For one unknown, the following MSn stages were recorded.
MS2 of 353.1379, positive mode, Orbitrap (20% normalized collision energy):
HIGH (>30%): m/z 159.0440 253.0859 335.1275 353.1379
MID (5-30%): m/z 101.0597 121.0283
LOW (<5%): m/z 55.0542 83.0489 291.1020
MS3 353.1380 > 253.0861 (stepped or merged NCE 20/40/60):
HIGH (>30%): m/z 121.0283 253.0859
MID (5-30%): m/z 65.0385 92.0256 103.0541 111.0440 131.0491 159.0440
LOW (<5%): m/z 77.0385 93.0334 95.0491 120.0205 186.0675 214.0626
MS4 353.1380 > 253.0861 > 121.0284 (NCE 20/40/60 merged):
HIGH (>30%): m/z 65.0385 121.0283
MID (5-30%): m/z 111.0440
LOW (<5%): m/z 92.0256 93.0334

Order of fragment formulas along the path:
C21H21O5+ -(C5H8O2)-> C16H13O3+ -(C9H8O)-> C7H5O2+
Question: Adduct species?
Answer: [M+H]+
Question: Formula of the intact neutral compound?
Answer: C21H20O5
Question: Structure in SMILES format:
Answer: C(=O)(c1ccc(OCC#C)cc1)c1ccc(OCCCCC(=O)O)cc1
